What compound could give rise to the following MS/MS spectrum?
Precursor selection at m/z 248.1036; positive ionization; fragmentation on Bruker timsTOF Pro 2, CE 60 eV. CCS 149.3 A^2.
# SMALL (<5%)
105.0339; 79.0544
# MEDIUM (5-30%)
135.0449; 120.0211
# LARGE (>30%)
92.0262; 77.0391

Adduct [M+H]+ -> M = 248.1036 - 1.0073 = 247.0963 Da
Formula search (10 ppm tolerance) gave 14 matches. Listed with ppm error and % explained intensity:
C9H14FN3O4 -2.1 ppm, 98%
C12H13N3O3 +2.6 ppm, 100%
C10H18NO4P -4.1 ppm, 87%
C7H14ClN7O +6.0 ppm, 98%
Rather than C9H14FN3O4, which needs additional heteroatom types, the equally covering C12H13N3O3 is selected (+2.6 ppm, RDBE 8).
Assign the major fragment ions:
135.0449 C8H7O2+, loss of C4H7N3O; methylenedioxybenzyl or methoxybenzoyl
120.0211 C5H2N3O+, loss of C7H12O2
105.0339 C7H5O+, loss of C5H9N3O2; benzoyl
92.0262 C4H2N3+, loss of C8H12O3
77.0391 C6H5+, loss of C6H9N3O3; phenyl
ID: CCc1nonc1NC(=O)c1ccccc1OC  FORMULA: C12H13N3O3
